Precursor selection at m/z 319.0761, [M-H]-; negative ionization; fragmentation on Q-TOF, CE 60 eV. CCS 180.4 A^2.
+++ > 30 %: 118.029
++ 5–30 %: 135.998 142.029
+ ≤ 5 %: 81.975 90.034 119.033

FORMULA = C15H16N2O4S
SMILES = O=C(NC1(CO)CCOC1)c1csc(-c2ccc(O)cc2)n1
